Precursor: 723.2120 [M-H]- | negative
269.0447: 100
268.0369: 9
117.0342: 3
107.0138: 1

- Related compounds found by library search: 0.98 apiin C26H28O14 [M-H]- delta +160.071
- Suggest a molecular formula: C33H40O18
- Fragment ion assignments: 269.0447 C15H9O5-, 268.0369 C15H8O5-
- What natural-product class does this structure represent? Shikimates and Phenylpropanoids; Flavonoids; Flavones
- Functional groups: phenol; alcohol; glycoside; benzene ring
- What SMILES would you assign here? CC1OC(OCC2OC(Oc3cc(O)c4c(=O)cc(-c5ccc(O)cc5)oc4c3)C(OC3OC(C)C(O)C(O)C3O)C(O)C2O)C(O)C(O)C1O
- Assigned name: Ligustroflavone
- MS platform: Orbitrap ID-X
- Collision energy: NCE 60%
